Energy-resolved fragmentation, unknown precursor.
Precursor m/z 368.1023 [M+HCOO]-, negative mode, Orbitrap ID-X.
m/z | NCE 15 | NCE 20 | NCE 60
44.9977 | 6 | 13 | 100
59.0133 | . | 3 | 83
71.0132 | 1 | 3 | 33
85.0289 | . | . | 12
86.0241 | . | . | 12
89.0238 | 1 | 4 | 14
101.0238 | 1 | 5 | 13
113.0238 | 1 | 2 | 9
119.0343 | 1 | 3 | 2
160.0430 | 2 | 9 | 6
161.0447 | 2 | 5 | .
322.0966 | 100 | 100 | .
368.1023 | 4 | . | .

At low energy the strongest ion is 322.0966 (C12H20NO7S-), but at high energy 44.9977 (CHO2-) outgrows it.
1. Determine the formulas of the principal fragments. 322.0966 C12H20NO7S-; 101.0238 C4H5O3-; 89.0238 C3H5O3-; 86.0241 C3H4NO2-; 85.0289 C4H5O2-; 71.0132 C3H3O2-; 59.0133 C2H3O2-; 44.9977 CHO2-
2. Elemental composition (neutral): C12H21NO7S
3. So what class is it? Fatty Acyls
4. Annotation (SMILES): CSC=CC(=O)NCCOC1OC(CO)C(O)C(O)C1O
5. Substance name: Entadamide-a-beta-d-glucopyranoside
